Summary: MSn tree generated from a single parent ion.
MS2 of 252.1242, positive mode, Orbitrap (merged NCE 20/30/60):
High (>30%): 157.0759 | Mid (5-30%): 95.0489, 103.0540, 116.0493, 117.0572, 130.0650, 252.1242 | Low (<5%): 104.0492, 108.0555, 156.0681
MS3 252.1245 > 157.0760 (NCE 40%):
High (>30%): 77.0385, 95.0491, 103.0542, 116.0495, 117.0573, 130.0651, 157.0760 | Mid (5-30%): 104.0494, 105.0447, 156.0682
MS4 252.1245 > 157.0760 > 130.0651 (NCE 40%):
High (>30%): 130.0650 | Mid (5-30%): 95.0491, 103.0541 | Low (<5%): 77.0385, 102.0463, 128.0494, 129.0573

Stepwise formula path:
C14H14N5+ -(C4H5N3)-> C10H9N2+ -(CHN)-> C9H8N+
Adduct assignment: [M+H]+. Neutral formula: C14H13N5. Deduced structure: c1ccc(-n2ccc(CNc3cnccn3)n2)cc1.
